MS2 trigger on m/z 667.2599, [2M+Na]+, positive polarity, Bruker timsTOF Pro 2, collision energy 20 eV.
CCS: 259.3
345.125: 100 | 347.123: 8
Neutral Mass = 322.1351
Formula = C16H22N2O3S
Precursor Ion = C32H44N4NaO6S2+
Fragments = 345.125 C16H22N2NaO3S+
